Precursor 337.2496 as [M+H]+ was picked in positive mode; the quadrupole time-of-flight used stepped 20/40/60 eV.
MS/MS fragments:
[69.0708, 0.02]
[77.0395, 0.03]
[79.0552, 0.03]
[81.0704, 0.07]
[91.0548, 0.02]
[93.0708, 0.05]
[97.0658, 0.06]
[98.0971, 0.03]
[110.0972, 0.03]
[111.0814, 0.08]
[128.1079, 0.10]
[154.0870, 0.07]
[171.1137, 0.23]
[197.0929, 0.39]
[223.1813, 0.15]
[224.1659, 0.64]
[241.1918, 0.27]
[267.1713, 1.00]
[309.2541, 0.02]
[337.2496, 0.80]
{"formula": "C19H32N2O3", "groups": "amide", "name": "2-cyclopropyl-N-({4-[(2-cyclopropylpropanamido)methyl]oxan-4-yl}methyl)propanamide", "smiles": "C(=O)(NCC1(CNC(=O)C(C)C2CC2)CCOCC1)C(C)C1CC1"}
